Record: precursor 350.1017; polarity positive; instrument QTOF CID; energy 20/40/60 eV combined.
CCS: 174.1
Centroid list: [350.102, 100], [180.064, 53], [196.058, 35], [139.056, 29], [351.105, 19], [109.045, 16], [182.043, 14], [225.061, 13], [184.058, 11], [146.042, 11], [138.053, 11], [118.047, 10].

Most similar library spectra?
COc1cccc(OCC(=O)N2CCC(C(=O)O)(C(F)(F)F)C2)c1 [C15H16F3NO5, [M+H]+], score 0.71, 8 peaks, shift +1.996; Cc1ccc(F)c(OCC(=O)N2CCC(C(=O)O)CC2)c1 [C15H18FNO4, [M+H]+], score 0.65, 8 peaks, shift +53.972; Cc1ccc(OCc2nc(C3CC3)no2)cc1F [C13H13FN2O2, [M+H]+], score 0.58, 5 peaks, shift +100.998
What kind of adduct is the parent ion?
[M+H]+
Formula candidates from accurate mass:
C10H21FNO9P (+1.8 ppm), C15H15F4NO4 (+2.0 ppm), C11H24ClNO7S (-5.1 ppm), C8H12F5N7O3 (+6.4 ppm), C13H15ClF3N5O (+7.7 ppm); 95 CHNOPSFCl formulas within 10 ppm
What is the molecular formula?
C15H15F4NO4
Give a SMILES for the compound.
Cc1ccc(F)c(OCC(=O)N2CCC(C(=O)O)(C(F)(F)F)C2)c1
